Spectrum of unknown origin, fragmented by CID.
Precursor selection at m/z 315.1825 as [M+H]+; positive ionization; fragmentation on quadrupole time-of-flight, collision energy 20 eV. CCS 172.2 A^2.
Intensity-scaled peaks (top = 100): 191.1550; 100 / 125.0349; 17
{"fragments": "191.1550 C12H19N2+; 125.0349 C5H5N2O2+", "formula": "C17H22N4O2", "smiles": "Cc1cc(NC(=O)N2CCN(c3cccc(C)c3C)CC2)no1"}
